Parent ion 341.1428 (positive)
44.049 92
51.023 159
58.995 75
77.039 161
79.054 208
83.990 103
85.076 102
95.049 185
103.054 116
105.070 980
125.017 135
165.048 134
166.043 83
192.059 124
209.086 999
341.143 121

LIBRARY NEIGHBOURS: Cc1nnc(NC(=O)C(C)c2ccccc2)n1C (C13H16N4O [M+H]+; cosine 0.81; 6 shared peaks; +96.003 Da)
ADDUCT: [M+H]+
NEUTRAL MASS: 340.1358
FORMULA: C18H20N4OS
FRAGMENTS: 209.086 C9H13N4S+; 105.070 C8H9+; 95.049 C6H7O+; 79.054 C6H7+; 77.039 C6H5+
DIAGNOSTIC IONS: 77.039 = phenyl
SMILES: Cc1ccc(CC(=O)N2CCN(c3snc(C)c3C#N)CC2)cc1
INSTRUMENT: Orbitrap ID-X, MSn scans merged into one pseudo-MS2
COLLISION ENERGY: stepped or merged NCE 20/30/40/60
